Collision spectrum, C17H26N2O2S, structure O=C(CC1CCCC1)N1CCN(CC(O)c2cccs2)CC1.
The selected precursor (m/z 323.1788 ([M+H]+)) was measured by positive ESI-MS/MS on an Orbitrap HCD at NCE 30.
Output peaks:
83.0853 <188> <C6H11+>, 97.0758 <31> <C5H9N2+>, 111.0802 <56> <C7H11O+>, 139.0552 <62>, 180.1382 <43> <C11H18NO+>, 194.0871 <31> <C10H14N2S+>, 195.0948 <999> <C10H15N2S+>, 209.1649 <22> <C12H21N2O+>, 262.1259 <34> <C15H20NOS+>, 305.1680 <648> <C17H25N2OS+>, 323.1773 <22> <C17H27N2O2S+>
